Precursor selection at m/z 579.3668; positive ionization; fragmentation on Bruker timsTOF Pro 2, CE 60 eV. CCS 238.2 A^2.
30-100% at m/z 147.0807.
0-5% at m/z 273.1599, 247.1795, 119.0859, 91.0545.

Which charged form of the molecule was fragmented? [2M+H]+
Molecular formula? C16H23N3O2
Q: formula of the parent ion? C32H47N6O4+
Can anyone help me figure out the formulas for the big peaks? 247.1795 C15H23N2O+, 147.0807 C10H11O+
Title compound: 4-(4-propylbenzoyl)-1,4-diazepane-1-carboxamide
Report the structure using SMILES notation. CCCc1ccc(C(=O)N2CCCN(C(N)=O)CC2)cc1
